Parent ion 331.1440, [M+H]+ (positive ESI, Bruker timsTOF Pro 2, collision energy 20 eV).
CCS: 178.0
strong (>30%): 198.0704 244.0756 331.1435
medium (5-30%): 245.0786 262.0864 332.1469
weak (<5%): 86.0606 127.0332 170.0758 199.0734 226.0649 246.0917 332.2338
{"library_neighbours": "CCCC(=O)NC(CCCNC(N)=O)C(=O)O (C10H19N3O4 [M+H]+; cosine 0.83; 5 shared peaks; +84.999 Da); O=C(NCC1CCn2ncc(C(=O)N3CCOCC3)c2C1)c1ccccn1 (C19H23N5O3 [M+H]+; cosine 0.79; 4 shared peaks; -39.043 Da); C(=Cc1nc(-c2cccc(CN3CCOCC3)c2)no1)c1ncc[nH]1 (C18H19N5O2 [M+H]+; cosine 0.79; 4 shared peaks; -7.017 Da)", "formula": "C13H22N4O4S", "fragments": "246.0917 C9H16N3O3S+, 244.0756 C9H14N3O3S+, 198.0704 C8H12N3OS+", "neutral_losses": "C4H9NO (morpholine) to 244.0756", "rdbe": "5", "smiles": "Cc1nn(CC(=O)N(C)C)c(C)c1S(=O)(=O)N1CCOCC1"}
